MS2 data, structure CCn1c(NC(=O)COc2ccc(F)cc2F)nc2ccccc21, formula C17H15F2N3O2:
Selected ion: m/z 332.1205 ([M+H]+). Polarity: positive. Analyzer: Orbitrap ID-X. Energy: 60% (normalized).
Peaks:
119.0603	80	C7H7N2+
132.0682	34	C8H8N2+
133.0634	999	C7H7N3+
134.0711	23	C7H8N3+
146.0712	85	C8H8N3+
160.0506	54	C8H6N3O+
160.0868	44	C9H10N3+
161.0947	138	C9H11N3+
162.1026	32	C9H12N3+
174.1027	123	C10H12N3+
188.0819	233	C10H10N3O+
